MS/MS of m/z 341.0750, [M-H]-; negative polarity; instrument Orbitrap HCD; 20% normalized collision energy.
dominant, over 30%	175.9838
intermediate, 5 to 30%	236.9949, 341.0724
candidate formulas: C14H24Cl2O3S (-0.1 ppm), C13H18N4O3S2 (+0.7 ppm), C12H18Cl2F2N4O (-0.9 ppm), C12H20ClFN2O4S (+1.9 ppm), C16H17F2O4P (-2.9 ppm); 52 CHNOPSFCl formulas within 5 ppm
formula: C13H18N4O3S2
fragments: 175.9838 C5H6NO2S2-
smiles: Cc1cc(S(N)(=O)=O)sc1C(=O)NCCCn1ccnc1C
